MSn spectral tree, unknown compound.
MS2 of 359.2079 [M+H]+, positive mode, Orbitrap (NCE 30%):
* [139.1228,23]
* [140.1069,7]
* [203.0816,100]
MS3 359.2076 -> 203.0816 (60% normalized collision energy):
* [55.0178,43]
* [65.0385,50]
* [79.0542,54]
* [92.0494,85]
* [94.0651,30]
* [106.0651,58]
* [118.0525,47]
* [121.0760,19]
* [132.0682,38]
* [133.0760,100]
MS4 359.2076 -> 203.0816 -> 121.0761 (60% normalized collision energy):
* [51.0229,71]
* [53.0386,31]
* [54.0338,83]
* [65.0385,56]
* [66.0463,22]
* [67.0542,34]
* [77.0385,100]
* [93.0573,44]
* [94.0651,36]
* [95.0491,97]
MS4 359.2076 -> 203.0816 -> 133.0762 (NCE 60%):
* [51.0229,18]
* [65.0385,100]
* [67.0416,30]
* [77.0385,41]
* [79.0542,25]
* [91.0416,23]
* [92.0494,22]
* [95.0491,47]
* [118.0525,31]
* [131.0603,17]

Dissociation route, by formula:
C19H27N4O3+ -(C8H16N2O)-> C11H11N2O2+ -(C4H2O2)-> C7H9N2+
C19H27N4O3+ -(C8H16N2O)-> C11H11N2O2+ -(C3H2O2)-> C8H9N2+
Proposed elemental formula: C19H26N4O3. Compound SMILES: CC(CNC(=O)c1ccc2c(c1)NC(=O)CCN2C)N1CCCCC1=O. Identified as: 1-methyl-4-oxo-N-[2-(2-oxopiperidin-1-yl)propyl]-2,3,4,5-tetrahydro-1H-1,5-benzodiazepine-7-carboxamide.
